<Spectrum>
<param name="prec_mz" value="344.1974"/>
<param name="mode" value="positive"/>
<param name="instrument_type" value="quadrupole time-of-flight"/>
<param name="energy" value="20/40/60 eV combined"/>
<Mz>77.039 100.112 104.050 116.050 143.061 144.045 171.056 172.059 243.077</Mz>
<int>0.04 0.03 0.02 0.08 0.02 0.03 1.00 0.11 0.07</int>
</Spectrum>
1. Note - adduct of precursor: [M+H]+
2. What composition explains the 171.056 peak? C10H7N2O+
3. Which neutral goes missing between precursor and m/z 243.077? C6H15N
4. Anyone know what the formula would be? C19H25N3O3
5. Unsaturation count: 9
6. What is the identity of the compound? 1-[bis(propan-2-yl)carbamoyl]ethyl 1-phenyl-1H-pyrazole-4-carboxylate
7. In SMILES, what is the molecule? CC(OC(=O)c1cnn(-c2ccccc2)c1)C(=O)N(C(C)C)C(C)C
